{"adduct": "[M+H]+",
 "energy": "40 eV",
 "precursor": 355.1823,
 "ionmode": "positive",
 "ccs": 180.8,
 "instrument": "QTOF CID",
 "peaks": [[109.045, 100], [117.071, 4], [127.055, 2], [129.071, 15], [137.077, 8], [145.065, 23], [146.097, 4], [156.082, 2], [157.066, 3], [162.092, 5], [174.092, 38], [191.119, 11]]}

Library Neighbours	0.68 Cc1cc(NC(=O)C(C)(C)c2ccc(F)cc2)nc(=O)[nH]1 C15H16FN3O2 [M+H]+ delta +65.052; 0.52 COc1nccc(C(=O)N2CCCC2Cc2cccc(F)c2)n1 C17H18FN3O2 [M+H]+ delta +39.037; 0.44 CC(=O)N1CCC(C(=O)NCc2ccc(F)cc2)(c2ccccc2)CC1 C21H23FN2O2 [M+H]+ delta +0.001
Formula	C21H23FN2O2
Fragments	137.077 C9H10F+, 109.045 C7H6F+
Diagnostic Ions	109.045 = fluorobenzyl
Smiles	C(=O)(C(C)Cc1cccc(F)c1)N1CC(C(N)=O)C(c2ccccc2)C1
Name	rac-(3R,4S)-1-[3-(3-fluorophenyl)-2-methylpropanoyl]-4-phenylpyrrolidine-3-carboxamide
